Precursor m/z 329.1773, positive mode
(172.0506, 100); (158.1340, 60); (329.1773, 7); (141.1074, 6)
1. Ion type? [M+H]+
2. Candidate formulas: C18H21FN4O (+0.3 ppm), C11H29N4O3PS (+0.7 ppm), C11H18F2N10 (+5.0 ppm); 20 CHNOPSFCl formulas within 5 ppm
3. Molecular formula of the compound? C18H21FN4O
4. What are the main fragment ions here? 172.0506 C9H6N3O+; 158.1340 C9H17FN+; 141.1074 C9H14F+
5. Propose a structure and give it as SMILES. O=C(Nc1cc2ccccc2nn1)N1C2CCC1CC(CCF)C2
6. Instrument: Orbitrap ID-X
7. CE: NCE 30%
